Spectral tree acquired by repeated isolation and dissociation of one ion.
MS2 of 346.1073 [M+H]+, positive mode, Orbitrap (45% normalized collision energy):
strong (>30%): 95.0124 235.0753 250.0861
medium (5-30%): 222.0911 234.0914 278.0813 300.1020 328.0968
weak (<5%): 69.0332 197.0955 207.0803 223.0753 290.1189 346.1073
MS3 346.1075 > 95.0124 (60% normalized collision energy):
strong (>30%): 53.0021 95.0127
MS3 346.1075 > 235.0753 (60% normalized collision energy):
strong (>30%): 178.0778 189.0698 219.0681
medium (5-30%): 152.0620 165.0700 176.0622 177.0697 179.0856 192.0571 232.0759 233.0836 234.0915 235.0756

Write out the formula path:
C21H16NO4+ -(C16H13NO2)-> C5H3O2+
C21H16NO4+ -(C5H5NO2)-> C16H11O2+
1. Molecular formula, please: C21H15NO4
2. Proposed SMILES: Cc1cc(NC(=O)c2ccco2)ccc1-c1cc2ccccc2oc1=O
